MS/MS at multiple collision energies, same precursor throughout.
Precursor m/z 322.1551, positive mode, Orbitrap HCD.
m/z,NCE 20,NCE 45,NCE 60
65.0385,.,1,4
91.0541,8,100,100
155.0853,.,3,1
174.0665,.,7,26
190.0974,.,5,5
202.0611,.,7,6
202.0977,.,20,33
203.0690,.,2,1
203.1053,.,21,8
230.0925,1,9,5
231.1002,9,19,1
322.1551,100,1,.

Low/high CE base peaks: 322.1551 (C19H20N3O2+) / 91.0541 (C7H7+).
- What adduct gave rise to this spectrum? [M+H]+
- Formula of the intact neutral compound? C19H19N3O2
- Putative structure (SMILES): CCn1ccnc(Nc2ccc(OCc3ccccc3)cc2)c1=O
